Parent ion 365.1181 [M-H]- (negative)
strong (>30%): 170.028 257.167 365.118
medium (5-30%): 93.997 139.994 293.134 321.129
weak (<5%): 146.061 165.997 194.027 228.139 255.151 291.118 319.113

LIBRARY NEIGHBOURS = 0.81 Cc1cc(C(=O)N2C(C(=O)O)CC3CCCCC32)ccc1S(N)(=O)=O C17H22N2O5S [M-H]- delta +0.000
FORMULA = C17H22N2O5S
SMILES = CNS(=O)(=O)c1ccc(C(=O)N2C(C(=O)O)CC3CCCCC32)cc1
INSTRUMENT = Bruker timsTOF Pro 2
COLLISION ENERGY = stepped 20/40/60 eV
CCS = 181.4
